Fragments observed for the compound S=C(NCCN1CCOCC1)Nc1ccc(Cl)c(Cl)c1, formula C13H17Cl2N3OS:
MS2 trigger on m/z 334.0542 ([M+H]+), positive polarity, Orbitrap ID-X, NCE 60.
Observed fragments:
m/z & norm. int. & annotation \\
44.049 & 661 & C2H6N+ \\
61.010 & 436 &  \\
114.091 & 75 & C6H12NO+ \\
152.013 & 67 &  \\
186.982 & 315 &  \\
234.936 & 223 &  \\
246.986 & 999 & C9H9Cl2N2S+ \\
